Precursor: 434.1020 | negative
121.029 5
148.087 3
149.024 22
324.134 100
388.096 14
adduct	[M+HCOO]-
candidate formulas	C19H20FN3OS2 (+1.6 ppm), C18H19N3O5S (-1.9 ppm), C20H20ClNO5 (+2.0 ppm), C15H21Cl2F4N3 (-2.7 ppm); 76 CHNOPSFCl formulas within 5 ppm
formula	C18H19N3O5S
smiles	CC1Oc2ccccc2OC1C(=O)Nc1ccc2c(c1)N(C)S(=O)(=O)N2C
instrument	Orbitrap ID-X
collision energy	NCE 20
